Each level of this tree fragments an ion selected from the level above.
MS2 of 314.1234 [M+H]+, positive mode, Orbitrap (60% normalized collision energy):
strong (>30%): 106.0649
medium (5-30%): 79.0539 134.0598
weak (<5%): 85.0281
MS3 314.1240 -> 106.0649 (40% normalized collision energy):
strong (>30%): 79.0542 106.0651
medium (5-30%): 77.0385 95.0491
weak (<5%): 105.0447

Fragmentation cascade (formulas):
C14H20NO7+ -(C7H12O7)-> C7H8N+
Question: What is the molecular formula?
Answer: C14H19NO7
Question: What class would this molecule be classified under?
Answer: Lipids and lipid-like molecules > Fatty Acyls > Fatty acyl glycosides
Question: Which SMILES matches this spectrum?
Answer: NC(=O)C(OC1OC(CO)C(O)C(O)C1O)c1ccccc1
